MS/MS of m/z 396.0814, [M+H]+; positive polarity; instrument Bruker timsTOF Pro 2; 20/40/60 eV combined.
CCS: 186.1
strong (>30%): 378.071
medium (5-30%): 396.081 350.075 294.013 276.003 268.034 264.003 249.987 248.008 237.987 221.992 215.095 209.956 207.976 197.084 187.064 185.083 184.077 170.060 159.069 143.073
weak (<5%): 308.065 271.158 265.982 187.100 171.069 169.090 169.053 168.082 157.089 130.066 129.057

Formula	C18H22BrNO4
Smiles	CC(C)(CC(=O)N1CC2(CCOCC2)c2ccc(Br)cc21)C(=O)O
